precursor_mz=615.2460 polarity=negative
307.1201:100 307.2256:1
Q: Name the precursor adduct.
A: [2M-H]-
Q: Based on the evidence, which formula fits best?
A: C17H16N4O2
Q: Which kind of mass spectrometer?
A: Bruker timsTOF Pro 2
Q: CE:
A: 20 eV
Q: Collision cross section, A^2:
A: 247.5
